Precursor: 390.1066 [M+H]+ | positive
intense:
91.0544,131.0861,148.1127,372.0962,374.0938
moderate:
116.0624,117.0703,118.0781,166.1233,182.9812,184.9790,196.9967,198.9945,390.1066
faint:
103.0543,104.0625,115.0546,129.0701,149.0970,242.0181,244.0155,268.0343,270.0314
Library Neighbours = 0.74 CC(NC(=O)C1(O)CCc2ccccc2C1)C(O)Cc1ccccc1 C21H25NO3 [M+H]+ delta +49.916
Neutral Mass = 389.0990
Formula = C20H24BrNO2
Fragments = 148.1127 C10H14N+, 131.0861 C10H11+, 91.0544 C7H7+
Diagnostic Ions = 91.0544 = benzyl/tropylium
Name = 3-(4-bromo-3-methylphenyl)-N-(3-hydroxy-4-phenylbutan-2-yl)propanamide
Smiles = C(C)(NC(=O)CCc1ccc(Br)c(C)c1)C(O)Cc1ccccc1
Instrument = Bruker timsTOF Pro 2
Collision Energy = 20/40/60 eV combined
Ccs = 182.3
